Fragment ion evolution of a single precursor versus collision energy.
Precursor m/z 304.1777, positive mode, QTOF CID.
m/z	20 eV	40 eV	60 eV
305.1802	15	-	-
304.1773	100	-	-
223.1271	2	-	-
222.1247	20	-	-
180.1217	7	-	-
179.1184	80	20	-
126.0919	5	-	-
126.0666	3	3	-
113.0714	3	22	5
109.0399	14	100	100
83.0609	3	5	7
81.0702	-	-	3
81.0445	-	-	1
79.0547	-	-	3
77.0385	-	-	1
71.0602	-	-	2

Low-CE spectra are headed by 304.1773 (C15H22N5O2+); high-CE spectra are headed by 109.0399 (C5H5N2O+).
Fragmented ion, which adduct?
[M+H]+
Assign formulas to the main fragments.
222.1247 C11H16N3O2+; 179.1184 C10H15N2O+; 113.0714 C5H9N2O+; 109.0399 C5H5N2O+
Suggest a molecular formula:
C15H21N5O2
Structure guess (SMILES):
C1C(Cc2nnc(CC)o2)CCC1NC(=O)c1ccnn1C
